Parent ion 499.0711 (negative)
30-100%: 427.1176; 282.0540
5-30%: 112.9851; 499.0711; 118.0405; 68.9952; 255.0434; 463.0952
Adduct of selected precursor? [M+Cl]-. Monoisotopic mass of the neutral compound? 464.1031. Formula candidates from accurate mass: C15H27F2N2O6PS2 (+0.2 ppm), C24H23ClF2O3S (-1.6 ppm), C22H18Cl2N8 (-3.1 ppm), C22H22ClF5OS (+3.6 ppm), C26H17N4O3P (-4.6 ppm); 202 CHNOPSFCl formulas within 5 ppm. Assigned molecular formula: C22H18Cl2N8. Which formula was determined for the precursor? C22H18Cl3N8-. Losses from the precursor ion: ClH (hydrogen chloride) to 463.0952. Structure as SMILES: Cc1cnc(-c2cnc(NCCNc3ccc(C#N)cn3)nc2-c2ccc(Cl)cc2Cl)[nH]1. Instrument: Orbitrap ID-X. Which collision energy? NCE 15/20/60 merged.
